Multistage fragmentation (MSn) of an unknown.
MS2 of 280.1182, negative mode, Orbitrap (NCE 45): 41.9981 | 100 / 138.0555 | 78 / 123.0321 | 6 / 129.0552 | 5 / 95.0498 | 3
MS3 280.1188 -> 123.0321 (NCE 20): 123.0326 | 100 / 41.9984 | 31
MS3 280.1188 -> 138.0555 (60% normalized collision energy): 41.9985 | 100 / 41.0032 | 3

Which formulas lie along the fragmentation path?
C14H18NO5- -(C8H13O3)-> C6H5NO2-
C14H18NO5- -(C7H10O3)-> C7H8NO2-
- Precursor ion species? [M-H]-
- What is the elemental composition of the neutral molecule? C14H19NO5
- Write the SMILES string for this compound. C(NC(=O)c1cc(C)oc1C)C1(C(=O)O)CCOCC1
